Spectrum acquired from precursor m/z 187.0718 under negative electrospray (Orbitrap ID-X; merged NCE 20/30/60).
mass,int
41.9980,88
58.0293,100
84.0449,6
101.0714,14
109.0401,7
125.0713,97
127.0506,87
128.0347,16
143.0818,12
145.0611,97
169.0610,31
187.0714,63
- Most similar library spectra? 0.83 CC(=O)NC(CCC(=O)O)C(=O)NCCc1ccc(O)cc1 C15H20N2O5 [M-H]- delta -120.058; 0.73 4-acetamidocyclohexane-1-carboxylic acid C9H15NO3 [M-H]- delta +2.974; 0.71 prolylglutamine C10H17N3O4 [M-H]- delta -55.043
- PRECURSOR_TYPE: [M-H]-
- Proposed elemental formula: C7H12N2O4
- Which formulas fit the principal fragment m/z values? 145.0611 C5H9N2O3-; 125.0713 C6H9N2O-; 58.0293 C2H4NO-
- Annotated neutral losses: C2H2O (ketene) to 145.0611, C5H7NO3 (pyroglutamic acid) to 58.0293
- What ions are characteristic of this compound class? 41.9980 = cyanate
- Number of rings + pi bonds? 3
- What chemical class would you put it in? Amino acids, peptides, and analogues
- Anyone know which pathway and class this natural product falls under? Amino acids and Peptides; Small peptides; Dipeptides
- Substructures: carboxylic acid, amide
- What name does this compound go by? N-Acetyl-L-glutamine
- What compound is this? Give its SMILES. CC(=O)NC(CCC(N)=O)C(=O)O
- Which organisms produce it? Caenorhabditis elegans
